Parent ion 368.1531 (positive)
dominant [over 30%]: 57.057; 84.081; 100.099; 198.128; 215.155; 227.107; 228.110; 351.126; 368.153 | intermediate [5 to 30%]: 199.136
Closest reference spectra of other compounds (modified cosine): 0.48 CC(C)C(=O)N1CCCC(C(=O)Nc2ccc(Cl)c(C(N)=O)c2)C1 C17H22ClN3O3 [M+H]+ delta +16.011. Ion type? [M+H]+. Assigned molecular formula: C21H22ClN3O. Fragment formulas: 351.126 C21H20ClN2O+; 215.155 C14H19N2+; 84.081 C5H10N+. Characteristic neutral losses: H3N (ammonia) to 351.126. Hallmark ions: 84.081 = tetrahydropyridinium (piperidine type). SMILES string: N#Cc1ccc(OC2c3ccccc3CC2N2CCCC(N)C2)c(Cl)c1. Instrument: Orbitrap ID-X. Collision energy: 20% (normalized).
